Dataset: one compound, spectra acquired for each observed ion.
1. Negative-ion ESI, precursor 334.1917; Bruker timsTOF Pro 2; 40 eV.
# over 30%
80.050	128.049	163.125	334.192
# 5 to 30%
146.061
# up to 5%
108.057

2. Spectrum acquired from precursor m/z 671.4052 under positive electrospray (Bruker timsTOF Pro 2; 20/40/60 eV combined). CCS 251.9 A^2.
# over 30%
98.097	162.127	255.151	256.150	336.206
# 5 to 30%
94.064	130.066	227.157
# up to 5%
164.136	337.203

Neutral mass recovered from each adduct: 335.1990 from 334.1917 as [M-H]-; 335.1990 from 671.4052 as [2M+H]+.
1. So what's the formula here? C21H25N3O
2. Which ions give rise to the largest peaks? from the [M-H]- precursor, 163.125 C10H15N2-, 146.061 C9H8NO-, 128.049 C9H6N-, 80.050 C5H6N-
3. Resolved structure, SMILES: Cn1cccc1C1CCCCCN1C(=O)Cc1c[nH]c2ccccc12
